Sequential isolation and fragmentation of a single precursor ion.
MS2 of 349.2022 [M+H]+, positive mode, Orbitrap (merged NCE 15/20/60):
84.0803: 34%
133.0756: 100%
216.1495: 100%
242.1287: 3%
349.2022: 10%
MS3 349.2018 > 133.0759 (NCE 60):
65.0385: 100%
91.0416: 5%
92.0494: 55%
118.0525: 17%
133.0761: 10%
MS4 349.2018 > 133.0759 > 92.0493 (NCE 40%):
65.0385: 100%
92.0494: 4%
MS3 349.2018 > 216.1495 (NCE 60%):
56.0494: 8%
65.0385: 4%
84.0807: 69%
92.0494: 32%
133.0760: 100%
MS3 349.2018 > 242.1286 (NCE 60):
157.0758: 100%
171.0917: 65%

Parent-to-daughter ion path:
C21H25N4O+ -(C13H16N2O)-> C8H9N2+ -(C2H3N)-> C6H6N+
C21H25N4O+ -(C8H7NO)-> C13H18N3+
C21H25N4O+ -(C7H9N)-> C14H16N3O+
{"formula": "C21H24N4O", "smiles": "Cn1c(C2CCCCN2C(=O)NCc2ccccc2)nc2ccccc21"}
